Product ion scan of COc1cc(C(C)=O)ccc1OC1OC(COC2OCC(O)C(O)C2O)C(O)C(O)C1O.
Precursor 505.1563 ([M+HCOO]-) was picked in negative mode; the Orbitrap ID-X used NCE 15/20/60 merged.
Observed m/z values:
Short [≤ 5 %]: [44.9979 / 85.0292 / 97.0293 / 101.0243 / 113.0244 / 233.0658]
Medium [5–30 %]: [59.0136 / 71.0136 / 89.0243 / 125.0244 / 131.0350 / 149.0456 / 165.0555 / 191.0558 / 459.1478]
Tall [> 30 %]: [150.0318 / 293.0862]
